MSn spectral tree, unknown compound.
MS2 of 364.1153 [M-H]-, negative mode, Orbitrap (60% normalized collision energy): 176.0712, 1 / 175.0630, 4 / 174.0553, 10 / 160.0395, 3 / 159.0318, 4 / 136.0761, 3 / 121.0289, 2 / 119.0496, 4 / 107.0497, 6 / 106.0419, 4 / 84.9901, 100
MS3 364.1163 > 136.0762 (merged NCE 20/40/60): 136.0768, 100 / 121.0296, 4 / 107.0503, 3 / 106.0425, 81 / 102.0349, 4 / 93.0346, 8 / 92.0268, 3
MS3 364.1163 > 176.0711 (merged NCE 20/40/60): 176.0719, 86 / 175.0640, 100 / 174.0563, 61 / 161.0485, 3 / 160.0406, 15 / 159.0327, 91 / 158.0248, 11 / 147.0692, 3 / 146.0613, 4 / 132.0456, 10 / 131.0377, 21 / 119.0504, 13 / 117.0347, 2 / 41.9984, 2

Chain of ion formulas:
C19H17F3NO3- -(C11H7F3O2)-> C8H10NO-
C19H17F3NO3- -(C9H7F3O)-> C10H10NO2-
{"formula": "C19H18F3NO3", "smiles": "CN(Cc1cccc(O)c1)C(=O)C1CC1c1ccccc1OC(F)(F)F"}
